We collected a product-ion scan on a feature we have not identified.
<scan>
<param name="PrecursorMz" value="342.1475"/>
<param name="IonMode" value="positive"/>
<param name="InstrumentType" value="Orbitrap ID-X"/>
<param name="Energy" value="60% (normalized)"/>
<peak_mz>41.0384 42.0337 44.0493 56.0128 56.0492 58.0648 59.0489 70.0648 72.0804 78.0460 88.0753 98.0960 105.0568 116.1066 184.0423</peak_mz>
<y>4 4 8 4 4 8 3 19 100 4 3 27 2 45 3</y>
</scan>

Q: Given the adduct [M+H]+, what is the neutral mass? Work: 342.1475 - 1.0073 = 341.1402 Da.
Mass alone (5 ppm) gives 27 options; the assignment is C15H23N3O4S, error -2.1 ppm, RDBE 6.
Consistent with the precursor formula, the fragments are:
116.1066 C6H14NO+, loss of C9H10N2O3S
98.0960 C6H12N+, loss of C9H12N2O4S
72.0804 C4H10N+, loss of C11H14N2O4S
70.0648 C4H8N+, loss of C11H16N2O4S
58.0648 C3H8N+, loss of C12H16N2O4S
Substructure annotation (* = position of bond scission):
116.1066 *N1CCCOC(C)C1
The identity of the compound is C(=O)(NCc1cccc(NS(C)(=O)=O)c1)N1CCCOC(C)C1, formula C15H23N3O4S.
